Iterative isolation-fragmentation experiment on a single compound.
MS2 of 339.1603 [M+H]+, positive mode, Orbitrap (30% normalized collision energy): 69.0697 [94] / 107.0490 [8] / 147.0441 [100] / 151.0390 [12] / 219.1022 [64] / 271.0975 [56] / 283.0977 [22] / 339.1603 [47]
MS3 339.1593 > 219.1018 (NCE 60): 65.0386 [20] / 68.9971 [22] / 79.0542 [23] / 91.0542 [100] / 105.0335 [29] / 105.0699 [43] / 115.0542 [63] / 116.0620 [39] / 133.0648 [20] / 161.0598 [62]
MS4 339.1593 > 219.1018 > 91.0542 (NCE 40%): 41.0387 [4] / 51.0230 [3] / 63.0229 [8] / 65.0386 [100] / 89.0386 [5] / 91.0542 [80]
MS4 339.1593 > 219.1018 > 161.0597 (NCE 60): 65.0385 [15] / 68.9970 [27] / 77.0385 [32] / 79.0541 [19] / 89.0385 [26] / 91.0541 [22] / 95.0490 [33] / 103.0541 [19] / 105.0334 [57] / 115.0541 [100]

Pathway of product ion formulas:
C21H23O4+ -(C8H8O)-> C13H15O3+ -(C6H8O3)-> C7H7+
C21H23O4+ -(C8H8O)-> C13H15O3+ -(C3H6O)-> C10H9O2+
FORMULA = C21H22O4
NAME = Bavachinin
SMILES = COc1cc2c(cc1CC=C(C)C)C(=O)CC(c1ccc(O)cc1)O2
